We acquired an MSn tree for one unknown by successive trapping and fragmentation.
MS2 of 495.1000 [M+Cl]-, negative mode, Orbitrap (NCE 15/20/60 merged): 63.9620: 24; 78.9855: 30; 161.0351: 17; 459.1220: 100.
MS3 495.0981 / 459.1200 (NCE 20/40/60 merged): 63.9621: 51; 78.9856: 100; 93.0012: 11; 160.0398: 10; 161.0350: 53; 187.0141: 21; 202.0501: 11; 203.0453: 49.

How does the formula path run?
C22H24ClN2O7S-, minus ClH gives C22H23N2O7S-
{"formula": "C22H24N2O7S", "class": "Isoindoles and derivatives / Isoindolines", "name": "Apremilast", "smiles": "CCOc1cc(C(CS(C)(=O)=O)N2C(=O)c3cccc(NC(C)=O)c3C2=O)ccc1OC"}
